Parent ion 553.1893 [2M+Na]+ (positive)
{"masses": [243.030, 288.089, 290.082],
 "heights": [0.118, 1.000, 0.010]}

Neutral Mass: 265.0997
Formula: C11H15N5OS
Precursor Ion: C22H30N10NaO2S2+
Fragments: 288.089 C11H15N5NaOS+
Instrument: Bruker timsTOF Pro 2
Collision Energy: 40 eV
Ccs: 234.6
